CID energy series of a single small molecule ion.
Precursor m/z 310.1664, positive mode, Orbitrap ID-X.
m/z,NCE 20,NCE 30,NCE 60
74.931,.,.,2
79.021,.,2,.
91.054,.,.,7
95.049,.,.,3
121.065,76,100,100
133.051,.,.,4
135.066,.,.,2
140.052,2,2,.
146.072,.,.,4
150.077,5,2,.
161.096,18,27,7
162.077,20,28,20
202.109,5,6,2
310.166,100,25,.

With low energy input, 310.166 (C17H20N5O+) is the prominent product ion; with high energy input, 121.065 (C8H9O+) is.
ADDUCT: [M+H-H2O]+
FRAGMENTS: 162.077 C7H8N5+, 161.096 C11H13O+, 121.065 C8H9O+
FORMULA: C17H21N5O2
SMILES: COc1ccc(CC(C)(O)CNc2ncnc3c2ncn3C)cc1
